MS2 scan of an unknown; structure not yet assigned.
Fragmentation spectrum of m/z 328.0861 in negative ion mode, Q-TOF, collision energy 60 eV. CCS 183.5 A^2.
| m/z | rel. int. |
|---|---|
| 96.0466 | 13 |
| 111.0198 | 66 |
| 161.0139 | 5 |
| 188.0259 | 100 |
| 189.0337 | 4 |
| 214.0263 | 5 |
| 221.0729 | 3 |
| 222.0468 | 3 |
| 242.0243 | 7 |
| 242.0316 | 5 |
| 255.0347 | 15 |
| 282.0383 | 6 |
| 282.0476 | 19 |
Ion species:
[M-H]-
What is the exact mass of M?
329.0931
Formula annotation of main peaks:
255.0347 C14H8ClN2O-, 111.0198 C4H3N2O2-, 96.0466 C5H6NO-
If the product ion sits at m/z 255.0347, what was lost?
C3H7NO
Formula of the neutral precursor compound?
C17H16ClN3O2
Give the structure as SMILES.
NC(=O)C1(NC(=O)c2cncc(-c3ccc(Cl)cc3)c2)CCC1
